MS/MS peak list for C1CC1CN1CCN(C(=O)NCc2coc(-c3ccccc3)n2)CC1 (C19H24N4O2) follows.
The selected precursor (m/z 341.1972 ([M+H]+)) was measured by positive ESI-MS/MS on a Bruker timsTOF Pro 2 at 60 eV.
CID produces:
+++, >30%: m/z 103.055
++, 5-30%: m/z 70.066,87.092,98.085,99.092,113.072,130.064,141.138
+, <5%: m/z 71.060,72.081,77.040,83.059,84.070,85.076,97.077,101.060,156.104,184.121
Ion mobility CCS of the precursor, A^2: 180.9
